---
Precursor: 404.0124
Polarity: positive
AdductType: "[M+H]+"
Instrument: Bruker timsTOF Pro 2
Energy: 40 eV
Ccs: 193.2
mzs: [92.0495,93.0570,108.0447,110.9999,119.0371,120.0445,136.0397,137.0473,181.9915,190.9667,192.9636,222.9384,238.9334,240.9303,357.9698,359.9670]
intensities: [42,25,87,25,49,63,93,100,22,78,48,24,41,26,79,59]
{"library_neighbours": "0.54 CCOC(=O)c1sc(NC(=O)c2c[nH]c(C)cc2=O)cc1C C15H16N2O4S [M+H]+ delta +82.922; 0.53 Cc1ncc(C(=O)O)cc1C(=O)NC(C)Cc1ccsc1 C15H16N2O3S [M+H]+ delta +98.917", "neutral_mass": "403.0048", "formula": "C16H15Cl2NO5S", "precursor_ion": "C16H16Cl2NO5S+", "groups": "ester, methoxy, aniline nitrogen, sulfonamide, benzene ring, aryl chloride", "smiles": "CCOC(=O)c1ccc(NS(=O)(=O)c2ccc(Cl)c(Cl)c2OC)cc1"}
